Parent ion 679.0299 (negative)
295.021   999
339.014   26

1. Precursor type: [2M-H]-
2. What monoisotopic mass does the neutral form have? 340.0188
3. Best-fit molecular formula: C13H12N2O5S2
4. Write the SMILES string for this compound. Cc1cccc(C(N)=O)c1NS(=O)(=O)c1csc(C(=O)O)c1
5. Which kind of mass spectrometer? Bruker timsTOF Pro 2
6. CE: 40 eV
7. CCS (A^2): 228.1
